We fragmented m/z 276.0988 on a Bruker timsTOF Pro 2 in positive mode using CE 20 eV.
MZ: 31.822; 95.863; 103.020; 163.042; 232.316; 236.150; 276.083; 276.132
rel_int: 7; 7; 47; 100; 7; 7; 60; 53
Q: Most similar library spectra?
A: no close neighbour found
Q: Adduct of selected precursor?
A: [M+H]+
Q: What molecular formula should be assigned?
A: C13H13N3O4
Q: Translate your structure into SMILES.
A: c1(C(=O)NCc2nc(C)no2)ccc(C(=O)OC)cc1
